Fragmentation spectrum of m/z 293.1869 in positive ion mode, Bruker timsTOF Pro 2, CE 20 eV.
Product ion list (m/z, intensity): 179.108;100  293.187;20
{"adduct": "[M+H]+", "formula": "C16H24N2O3", "precursor_ion": "C16H25N2O3+", "smiles": "COc1ccc(C(C)(C)C(=O)N2CCC(N)C2)cc1OC"}
